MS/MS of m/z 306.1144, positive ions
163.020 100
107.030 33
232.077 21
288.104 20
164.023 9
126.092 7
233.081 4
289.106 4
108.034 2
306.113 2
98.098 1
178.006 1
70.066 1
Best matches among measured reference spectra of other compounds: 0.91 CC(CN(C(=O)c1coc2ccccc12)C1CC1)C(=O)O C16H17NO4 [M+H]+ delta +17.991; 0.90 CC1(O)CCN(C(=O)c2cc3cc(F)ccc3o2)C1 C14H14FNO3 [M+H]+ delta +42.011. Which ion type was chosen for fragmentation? [M+H]+. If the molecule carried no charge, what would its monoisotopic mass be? 305.1063. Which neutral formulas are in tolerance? C17H12FN5 (-1.8 ppm), C16H16FNO4 (+2.6 ppm), C7H21FN5O3PS (-5.1 ppm), C11H22F3NOS2 (-7.8 ppm); 42 CHNOPSFCl formulas within 10 ppm. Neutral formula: C16H16FNO4. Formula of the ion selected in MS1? C16H17FNO4+. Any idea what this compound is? 3-[N-cyclopropyl-1-(5-fluoro-1-benzofuran-2-yl)formamido]-2-methylpropanoic acid. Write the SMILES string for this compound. CC(CN(C(=O)c1cc2cc(F)ccc2o1)C1CC1)C(=O)O. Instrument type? Bruker timsTOF Pro 2. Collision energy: 20/40/60 eV combined. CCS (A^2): 166.9.
